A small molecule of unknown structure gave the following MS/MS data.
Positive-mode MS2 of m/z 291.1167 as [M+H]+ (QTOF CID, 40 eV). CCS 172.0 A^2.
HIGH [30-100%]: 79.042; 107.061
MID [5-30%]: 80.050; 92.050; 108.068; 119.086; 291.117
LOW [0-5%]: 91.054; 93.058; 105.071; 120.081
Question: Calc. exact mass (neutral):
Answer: 290.1089
Question: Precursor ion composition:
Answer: C15H19N2O2S+
Question: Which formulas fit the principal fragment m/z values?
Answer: 119.086 C9H11+, 108.068 C6H8N2+, 107.061 C6H7N2+, 105.071 C8H9+, 93.058 C6H7N+, 92.050 C6H6N+, 80.050 C5H6N+, 79.042 C5H5N+
Question: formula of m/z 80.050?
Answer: C5H6N+
Question: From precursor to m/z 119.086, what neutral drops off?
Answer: C6H8N2O2S
Question: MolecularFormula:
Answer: C15H18N2O2S
Question: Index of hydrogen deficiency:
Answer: 8
Question: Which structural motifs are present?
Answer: sulfonamide; benzene ring; pyridine
Question: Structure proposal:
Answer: Cc1ccc(S(=O)(=O)NCc2cccnc2)c(C)c1C
